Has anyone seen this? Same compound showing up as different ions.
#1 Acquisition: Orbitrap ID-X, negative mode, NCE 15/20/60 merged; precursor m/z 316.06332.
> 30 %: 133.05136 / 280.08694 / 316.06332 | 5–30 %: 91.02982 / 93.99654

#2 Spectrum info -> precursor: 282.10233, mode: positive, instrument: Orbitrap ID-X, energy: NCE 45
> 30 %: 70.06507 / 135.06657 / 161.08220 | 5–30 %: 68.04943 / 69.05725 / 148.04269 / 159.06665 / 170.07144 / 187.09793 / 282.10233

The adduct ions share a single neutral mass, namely 281.0939 from 316.06332 as [M+Cl]-; 281.0951 from 282.10233 as [M+H]+.
Q: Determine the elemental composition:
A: C11H15N5O2S
Q: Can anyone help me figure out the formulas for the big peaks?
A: from the [M+H]+ precursor, 187.09793 C10H11N4+; 161.08220 C8H9N4+; 148.04269 C5H10NO2S+; 135.06657 C6H7N4+; 70.06507 C4H8N+
Q: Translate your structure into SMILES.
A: c1nc(NC2CC(NS(C)(=O)=O)C2)c2cc[nH]c2n1
